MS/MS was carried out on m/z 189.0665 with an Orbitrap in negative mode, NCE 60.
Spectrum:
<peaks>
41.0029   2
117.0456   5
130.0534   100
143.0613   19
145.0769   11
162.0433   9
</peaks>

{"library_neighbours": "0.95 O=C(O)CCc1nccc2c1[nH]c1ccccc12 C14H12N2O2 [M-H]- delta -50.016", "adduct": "[M-H]-", "formula": "C10H10N2O2", "fragments": "145.0769 C9H9N2-, 143.0613 C9H7N2-, 130.0534 C8H6N2-", "groups": "carboxylic acid, benzene ring, imidazole", "smiles": "C(Cc1nc2ccccc2[nH]1)C(=O)O", "name": "Procodazole"}
